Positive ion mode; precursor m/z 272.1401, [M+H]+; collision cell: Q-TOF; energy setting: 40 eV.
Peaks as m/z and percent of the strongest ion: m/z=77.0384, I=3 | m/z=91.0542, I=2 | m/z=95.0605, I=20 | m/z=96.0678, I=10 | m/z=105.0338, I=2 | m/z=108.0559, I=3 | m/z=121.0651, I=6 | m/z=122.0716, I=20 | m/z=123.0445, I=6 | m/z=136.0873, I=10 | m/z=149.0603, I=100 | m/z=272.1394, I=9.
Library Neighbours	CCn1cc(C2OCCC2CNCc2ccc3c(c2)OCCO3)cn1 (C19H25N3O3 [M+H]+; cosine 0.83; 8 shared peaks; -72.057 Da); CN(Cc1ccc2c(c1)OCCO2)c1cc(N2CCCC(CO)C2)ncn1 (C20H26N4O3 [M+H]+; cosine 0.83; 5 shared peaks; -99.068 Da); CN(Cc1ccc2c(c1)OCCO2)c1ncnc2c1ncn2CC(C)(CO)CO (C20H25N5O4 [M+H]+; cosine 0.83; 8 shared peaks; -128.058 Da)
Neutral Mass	271.1321
Candidate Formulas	C8H17N9S (+0.2 ppm), C15H17N3O2 (+2.8 ppm), C10H18ClN7 (+5.9 ppm); 18 CHNOPSFCl formulas within 10 ppm
Formula	C15H17N3O2
Fragments	149.0603 C9H9O2+; 122.0716 C6H8N3+; 95.0605 C5H7N2+
Diagnostic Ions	91.0542 = benzyl/tropylium; 77.0384 = phenyl
Smiles	c1cn2c(n1)CN(Cc1ccc3c(c1)OCCO3)CC2
Name	7-[(2,3-dihydro-1,4-benzodioxin-6-yl)methyl]-5H,6H,7H,8H-imidazo[1,2-a]pyrazine
